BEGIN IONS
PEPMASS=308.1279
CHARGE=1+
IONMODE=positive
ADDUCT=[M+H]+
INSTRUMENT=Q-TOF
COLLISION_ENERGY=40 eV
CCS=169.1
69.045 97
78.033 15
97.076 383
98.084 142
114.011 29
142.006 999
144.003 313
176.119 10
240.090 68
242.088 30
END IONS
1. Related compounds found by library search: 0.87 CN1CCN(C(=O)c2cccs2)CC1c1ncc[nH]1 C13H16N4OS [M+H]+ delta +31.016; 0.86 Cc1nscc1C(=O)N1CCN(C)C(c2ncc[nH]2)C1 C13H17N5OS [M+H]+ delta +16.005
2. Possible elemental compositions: C14H18ClN5O (+2.1 ppm), C14H26ClNS2 (+3.6 ppm), C9H18FN7O2S (-6.7 ppm); 39 CHNOPSFCl formulas within 10 ppm
3. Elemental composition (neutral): C14H18ClN5O
4. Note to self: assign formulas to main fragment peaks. 240.090 C11H15ClN3O+, 142.006 C6H5ClNO+, 98.084 C5H10N2+, 97.076 C5H9N2+, 69.045 C3H5N2+
5. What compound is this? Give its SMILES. N1(C(=O)c2cc(Cl)cn2C)CCN(C)C(c2ncc[nH]2)C1
6. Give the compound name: 4-(4-chloro-1-methyl-1H-pyrrole-2-carbonyl)-2-(1H-imidazol-2-yl)-1-methylpiperazine
